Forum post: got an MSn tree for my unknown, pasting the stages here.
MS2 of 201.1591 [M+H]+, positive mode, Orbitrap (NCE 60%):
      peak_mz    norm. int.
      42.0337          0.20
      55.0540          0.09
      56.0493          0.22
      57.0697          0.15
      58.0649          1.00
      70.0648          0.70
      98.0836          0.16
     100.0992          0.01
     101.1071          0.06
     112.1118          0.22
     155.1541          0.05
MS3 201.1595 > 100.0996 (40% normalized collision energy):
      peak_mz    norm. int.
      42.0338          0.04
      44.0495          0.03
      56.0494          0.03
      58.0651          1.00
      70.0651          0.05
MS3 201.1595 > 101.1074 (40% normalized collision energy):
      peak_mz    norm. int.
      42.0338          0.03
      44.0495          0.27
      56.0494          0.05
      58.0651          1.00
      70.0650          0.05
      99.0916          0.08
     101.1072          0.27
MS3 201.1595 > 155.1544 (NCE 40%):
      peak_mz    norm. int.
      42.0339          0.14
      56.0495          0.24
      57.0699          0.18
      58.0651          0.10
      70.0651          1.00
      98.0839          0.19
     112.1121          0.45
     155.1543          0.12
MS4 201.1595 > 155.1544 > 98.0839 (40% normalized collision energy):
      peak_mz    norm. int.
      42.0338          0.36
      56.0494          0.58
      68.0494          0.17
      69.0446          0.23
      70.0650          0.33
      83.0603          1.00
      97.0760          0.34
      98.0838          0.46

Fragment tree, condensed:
C10H21N2O2+ -(C5H9O2)-> C5H12N2+
C10H21N2O2+ -(C5H8O2)-> C5H13N2+
C10H21N2O2+ -(CH2O2)-> C9H19N2+ -(C4H9)-> C5H10N2+
Q: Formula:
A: C10H20N2O2
Q: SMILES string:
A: CC(C)C(C(=O)O)N1CCN(C)CC1
